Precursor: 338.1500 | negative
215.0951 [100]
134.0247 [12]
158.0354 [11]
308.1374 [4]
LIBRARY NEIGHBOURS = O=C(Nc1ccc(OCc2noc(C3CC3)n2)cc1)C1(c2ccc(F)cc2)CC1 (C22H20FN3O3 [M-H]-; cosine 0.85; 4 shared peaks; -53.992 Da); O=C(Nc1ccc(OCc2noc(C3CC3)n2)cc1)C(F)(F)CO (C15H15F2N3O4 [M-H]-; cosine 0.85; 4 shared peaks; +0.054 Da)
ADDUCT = [M-H]-
FORMULA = C19H21N3O3
SMILES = O=C(Nc1ccc(OCc2noc(C3CC3)n2)cc1)C1CC=CCC1
INSTRUMENT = Bruker timsTOF Pro 2
COLLISION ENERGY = 20 eV
CCS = 189.7
